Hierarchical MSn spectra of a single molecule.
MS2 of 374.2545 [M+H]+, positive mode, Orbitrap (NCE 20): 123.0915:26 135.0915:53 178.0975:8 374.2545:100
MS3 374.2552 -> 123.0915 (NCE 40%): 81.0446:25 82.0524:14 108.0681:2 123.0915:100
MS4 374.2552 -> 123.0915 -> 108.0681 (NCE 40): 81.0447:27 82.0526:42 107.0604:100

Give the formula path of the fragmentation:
C20H32N5O2+ -(C13H21N3O2)-> C7H11N2+ -(CH3)-> C6H8N2+
Which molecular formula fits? C20H31N5O2. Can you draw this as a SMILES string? CC(=O)N1CCN(C(=O)NCc2cnc3n2CCCC3)CC12CCCCC2. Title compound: 1-acetyl-N-({5H,6H,7H,8H-imidazo[1,2-a]pyridin-3-yl}methyl)-1,4-diazaspiro[5.5]undecane-4-carboxamide.
